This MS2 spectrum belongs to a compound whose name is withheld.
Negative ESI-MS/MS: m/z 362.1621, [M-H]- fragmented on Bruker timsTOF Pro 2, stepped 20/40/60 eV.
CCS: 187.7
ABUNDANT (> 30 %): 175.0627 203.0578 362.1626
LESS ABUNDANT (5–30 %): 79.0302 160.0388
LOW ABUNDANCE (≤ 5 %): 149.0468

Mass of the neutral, [M-H]- basis: 362.1621 + 1.0073 = 363.1694 Da
Mass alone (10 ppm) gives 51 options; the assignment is C20H21N5O2, error -0.4 ppm, RDBE 13.
Observed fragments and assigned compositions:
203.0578 C9H7N4O2-, loss of C11H13N
175.0627 C8H7N4O-, loss of C12H13NO
Fragment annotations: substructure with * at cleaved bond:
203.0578 *C(=O)CCc1nc2c(cnn2C)c(=O)[nH]1
175.0627 *CCc1nc2c(cnn2C)c(=O)[nH]1
ID: O=C(CCc1nc2c(cnn2C)c(=O)[nH]1)N1CC2CC2(c2ccccc2)C1  FORMULA: C20H21N5O2
